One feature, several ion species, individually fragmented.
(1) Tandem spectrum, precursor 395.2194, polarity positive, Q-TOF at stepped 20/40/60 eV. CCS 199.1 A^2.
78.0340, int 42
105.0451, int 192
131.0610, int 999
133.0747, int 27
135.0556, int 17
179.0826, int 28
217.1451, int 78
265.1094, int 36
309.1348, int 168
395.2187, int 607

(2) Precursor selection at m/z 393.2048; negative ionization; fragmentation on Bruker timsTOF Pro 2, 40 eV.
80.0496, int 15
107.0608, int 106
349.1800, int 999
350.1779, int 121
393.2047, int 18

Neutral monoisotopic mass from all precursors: 394.2121 from 395.2194 as [M+H]+; 394.2121 from 393.2048 as [M-H]-.
formula	C21H26N6O2
fragments	from the [M-H]- precursor, 349.1800 C19H21N6O-; 107.0608 C6H7N2-
smiles	c12[nH]nc(C(=O)N3CCN(Cc4cn5ccccc5n4)CC3)c1CC(C)OC2C
